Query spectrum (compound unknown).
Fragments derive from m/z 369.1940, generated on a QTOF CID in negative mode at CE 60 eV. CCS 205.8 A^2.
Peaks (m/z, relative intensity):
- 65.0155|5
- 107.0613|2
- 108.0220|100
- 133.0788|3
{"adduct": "[M-H]-", "neutral_mass": "370.2005", "precursor_ion": "C20H25N4O3-", "fragments": "108.0220 C4H2N3O-; 65.0155 C3HN2-", "formula": "C20H26N4O3", "rdbe": "10", "groups": "amide, methoxy, tertiary amine, benzene ring, piperazine, pyrazole", "smiles": "COc1ccc(OCCN2CCN(C(=O)c3cc(C4CC4)[nH]n3)CC2)cc1"}
